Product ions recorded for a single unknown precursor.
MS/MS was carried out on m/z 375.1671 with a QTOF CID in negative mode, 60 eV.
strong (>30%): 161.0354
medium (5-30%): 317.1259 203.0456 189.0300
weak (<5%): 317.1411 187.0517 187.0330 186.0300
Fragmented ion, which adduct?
[M-H]-
Deduce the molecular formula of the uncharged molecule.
C18H24N4O5
Structure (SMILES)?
n1c(CN2CCN(C(=O)OCC)CC2)[nH]c(=O)c2cc(OC)c(OC)cc12
Identify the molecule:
ethyl 4-[(6,7-dimethoxy-4-oxo-3,4-dihydroquinazolin-2-yl)methyl]piperazine-1-carboxylate
